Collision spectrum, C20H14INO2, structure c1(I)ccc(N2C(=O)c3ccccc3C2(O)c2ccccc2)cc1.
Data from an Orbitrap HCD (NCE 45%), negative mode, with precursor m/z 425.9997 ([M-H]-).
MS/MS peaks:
44.998/34%  126.904/100%(I-)  171.080/3%  179.049/2%(C13H7O-)  180.057/19%(C13H8O-)  181.064/19%(C13H9O-)
